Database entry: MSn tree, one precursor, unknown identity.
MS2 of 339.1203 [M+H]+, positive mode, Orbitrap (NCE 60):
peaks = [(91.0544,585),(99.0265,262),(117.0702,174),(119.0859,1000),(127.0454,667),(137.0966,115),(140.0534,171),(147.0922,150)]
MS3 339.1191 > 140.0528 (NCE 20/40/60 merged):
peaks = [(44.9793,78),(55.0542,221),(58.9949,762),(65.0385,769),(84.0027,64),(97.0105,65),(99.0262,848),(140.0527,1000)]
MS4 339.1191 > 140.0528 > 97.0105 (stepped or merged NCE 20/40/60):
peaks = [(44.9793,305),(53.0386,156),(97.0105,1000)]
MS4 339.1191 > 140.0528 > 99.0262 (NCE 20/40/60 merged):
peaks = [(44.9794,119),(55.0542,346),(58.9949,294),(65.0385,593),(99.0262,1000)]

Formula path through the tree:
C16H23N2O2S2+ -(C9H13NO2S)-> C7H10NS+ -(C2H5N)-> C5H5S+
C16H23N2O2S2+ -(C9H13NO2S)-> C7H10NS+ -(C2H3N)-> C5H7S+
Formula: C16H22N2O2S2
Smiles: Cc1nc(C)c(CCNS(=O)(=O)c2cc(C)c(C)cc2C)s1
